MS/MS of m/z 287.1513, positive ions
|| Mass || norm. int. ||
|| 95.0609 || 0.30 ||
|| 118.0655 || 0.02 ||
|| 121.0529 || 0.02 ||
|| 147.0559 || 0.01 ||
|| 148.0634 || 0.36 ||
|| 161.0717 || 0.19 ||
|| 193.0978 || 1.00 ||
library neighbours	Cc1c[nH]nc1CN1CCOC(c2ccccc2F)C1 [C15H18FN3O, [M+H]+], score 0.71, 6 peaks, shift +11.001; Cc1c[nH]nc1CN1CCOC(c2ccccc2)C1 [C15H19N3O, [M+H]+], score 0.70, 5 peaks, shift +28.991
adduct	[M+H]+
candidate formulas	C9H24Cl2N6 (+0.3 ppm), C8H18N10S (+1.3 ppm), C15H18N4O2 (+3.7 ppm), C12H22ClF3N2 (+5.8 ppm), C12H19F5N2 (-9.8 ppm); 23 CHNOPSFCl formulas within 10 ppm
formula	C15H18N4O2
precursor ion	C15H19N4O2+
name	5-(2-methoxyethyl)-N-[(3-methyl-1H-pyrazol-4-yl)methyl]-1,3-benzoxazol-2-amine
smiles	COCCc1ccc2oc(NCc3c[nH]nc3C)nc2c1
instrument	Bruker timsTOF Pro 2
collision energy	40 eV
ccs	171.0
